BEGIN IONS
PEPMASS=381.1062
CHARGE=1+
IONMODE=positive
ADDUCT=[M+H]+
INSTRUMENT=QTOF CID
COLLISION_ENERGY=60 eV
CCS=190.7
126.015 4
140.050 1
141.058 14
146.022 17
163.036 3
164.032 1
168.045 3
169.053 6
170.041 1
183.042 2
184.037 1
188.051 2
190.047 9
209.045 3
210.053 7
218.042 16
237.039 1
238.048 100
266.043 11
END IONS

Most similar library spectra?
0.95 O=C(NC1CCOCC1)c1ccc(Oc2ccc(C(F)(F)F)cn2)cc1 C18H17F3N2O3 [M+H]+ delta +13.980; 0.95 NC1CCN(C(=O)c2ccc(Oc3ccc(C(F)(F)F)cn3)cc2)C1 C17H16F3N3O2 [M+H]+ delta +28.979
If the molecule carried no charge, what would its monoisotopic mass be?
380.0984
Candidate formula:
C18H15F3N2O4
Formula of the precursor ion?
C18H16F3N2O4+
Q: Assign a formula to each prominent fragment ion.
266.043 C13H7F3NO2+, 238.048 C12H7F3NO+, 210.053 C11H7F3N+, 209.045 C11H6F3N+, 168.045 C11H6NO+, 146.022 C6H3F3N+, 126.015 C6H2F2N+
Resolved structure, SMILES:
O=C(O)C1CCCN1C(=O)c1ccc(Oc2ccc(C(F)(F)F)cn2)cc1
